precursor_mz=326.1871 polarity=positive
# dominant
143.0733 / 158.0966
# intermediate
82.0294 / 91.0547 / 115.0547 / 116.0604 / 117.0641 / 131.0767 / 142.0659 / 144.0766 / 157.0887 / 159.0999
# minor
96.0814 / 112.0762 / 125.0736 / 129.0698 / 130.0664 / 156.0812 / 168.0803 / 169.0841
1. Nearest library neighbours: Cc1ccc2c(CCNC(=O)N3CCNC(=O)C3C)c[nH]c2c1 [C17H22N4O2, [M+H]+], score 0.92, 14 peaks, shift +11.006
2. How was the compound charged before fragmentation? [M+H]+
3. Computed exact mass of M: 325.1790
4. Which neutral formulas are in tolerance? C16H24FN3O3 (-1.1 ppm), C11H25ClFN7O (+1.6 ppm), C19H23N3O2 (+2.4 ppm), C14H23F4N3O (+6.5 ppm), C15H29ClFNO3 (-6.7 ppm); 28 CHNOPSFCl formulas within 10 ppm
5. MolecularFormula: C19H23N3O2
6. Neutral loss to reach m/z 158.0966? C8H12N2O2
7. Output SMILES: C(C)Cc1ncc(CNC(=O)C(C)c2cn(C)c3ccccc23)o1
8. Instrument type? Bruker timsTOF Pro 2
9. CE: 60 eV
10. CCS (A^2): 175.9
